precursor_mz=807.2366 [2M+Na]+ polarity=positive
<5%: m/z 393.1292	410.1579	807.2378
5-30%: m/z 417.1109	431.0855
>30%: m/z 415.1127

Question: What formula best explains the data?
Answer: C19H24N2O3S2
Question: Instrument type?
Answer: Bruker timsTOF Pro 2
Question: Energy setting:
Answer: 20 eV
Question: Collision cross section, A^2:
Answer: 273.9
